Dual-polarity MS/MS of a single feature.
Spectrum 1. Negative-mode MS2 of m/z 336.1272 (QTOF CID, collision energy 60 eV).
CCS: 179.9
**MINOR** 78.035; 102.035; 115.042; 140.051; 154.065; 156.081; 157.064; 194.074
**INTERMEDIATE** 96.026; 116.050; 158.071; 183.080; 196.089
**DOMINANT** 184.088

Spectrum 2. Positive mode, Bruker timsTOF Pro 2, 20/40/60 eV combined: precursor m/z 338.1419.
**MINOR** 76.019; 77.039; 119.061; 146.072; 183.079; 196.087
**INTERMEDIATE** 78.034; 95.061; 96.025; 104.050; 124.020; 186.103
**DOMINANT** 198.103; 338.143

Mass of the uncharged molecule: 337.1345 from 336.1272 as [M-H]-, 337.1346 from 338.1419 as [M+H]+.
Candidate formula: C18H16FN5O. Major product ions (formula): from the [M-H]- precursor, 184.088 C11H10N3-; 158.071 C9H8N3-; 96.026 C5H3FN-. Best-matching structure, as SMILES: O=C(c1cncc(F)c1)N1CCCC1c1nc(-c2ccccc2)n[nH]1. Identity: 3-fluoro-5-[2-(3-phenyl-1H-1,2,4-triazol-5-yl)pyrrolidine-1-carbonyl]pyridine.
